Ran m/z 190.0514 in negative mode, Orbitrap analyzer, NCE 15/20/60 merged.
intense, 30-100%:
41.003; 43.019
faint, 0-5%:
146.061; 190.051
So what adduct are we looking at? [M-H]-. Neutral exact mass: 191.0582. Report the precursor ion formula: C10H8NO3-. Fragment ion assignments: 146.061 C9H8NO-, 43.019 C2H3O-, 41.003 C2HO-. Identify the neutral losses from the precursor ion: CO2 (carbon dioxide) to 146.061. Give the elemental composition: C10H9NO3. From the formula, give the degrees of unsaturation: 7. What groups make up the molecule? carboxylic acid, benzene ring. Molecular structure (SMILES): O=C(O)C1CC(c2ccccc2)=NO1.
